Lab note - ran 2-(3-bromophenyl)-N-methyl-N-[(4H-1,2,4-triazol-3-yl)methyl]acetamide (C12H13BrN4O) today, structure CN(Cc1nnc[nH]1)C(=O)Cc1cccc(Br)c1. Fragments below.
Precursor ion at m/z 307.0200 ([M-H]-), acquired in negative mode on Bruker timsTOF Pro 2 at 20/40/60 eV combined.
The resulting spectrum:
major (> 30 %): 111.0675 | moderate (5–30 %): 307.0206, 194.9446, 81.0335, 78.9194 | minor (≤ 5 %): 68.0254
CCS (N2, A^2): 165.0
